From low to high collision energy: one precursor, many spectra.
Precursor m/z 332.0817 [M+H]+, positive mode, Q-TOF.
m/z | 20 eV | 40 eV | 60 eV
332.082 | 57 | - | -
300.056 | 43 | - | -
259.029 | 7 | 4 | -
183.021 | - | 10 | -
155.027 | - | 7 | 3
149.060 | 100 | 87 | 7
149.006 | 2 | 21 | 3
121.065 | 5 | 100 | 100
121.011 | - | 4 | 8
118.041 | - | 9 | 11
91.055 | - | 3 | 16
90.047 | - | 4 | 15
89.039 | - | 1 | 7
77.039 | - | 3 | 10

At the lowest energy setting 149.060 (C9H9O2+) is the base peak; at the highest, 121.065 (C8H9O+) is.
Fragments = 300.056 C13H10N5O2S+; 149.060 C9H9O2+; 149.006 C8H5OS+; 121.065 C8H9O+; 91.055 C7H7+; 90.047 C7H6+; 77.039 C6H5+
Formula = C14H13N5O3S
Smiles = COC(=O)c1ccc(CSc2nnc3nc(O)c(C)nn23)cc1
Name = methyl 4-[({7-hydroxy-6-methyl-[1,2,4]triazolo[4,3-b][1,2,4]triazin-3-yl}sulfanyl)methyl]benzoate
